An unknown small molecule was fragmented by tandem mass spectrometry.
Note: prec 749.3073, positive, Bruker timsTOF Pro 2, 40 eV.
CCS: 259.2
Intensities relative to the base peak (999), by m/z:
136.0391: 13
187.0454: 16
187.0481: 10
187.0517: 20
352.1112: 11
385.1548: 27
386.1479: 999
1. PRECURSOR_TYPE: [2M+Na]+
2. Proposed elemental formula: C21H21N3O3
3. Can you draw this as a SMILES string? COc1ccc2[nH]cc(C3=CCN(C(=O)c4ccc(C)[nH]c4=O)CC3)c2c1
4. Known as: 3-[4-(5-methoxy-1H-indol-3-yl)-1,2,3,6-tetrahydropyridine-1-carbonyl]-6-methyl-1,2-dihydropyridin-2-one
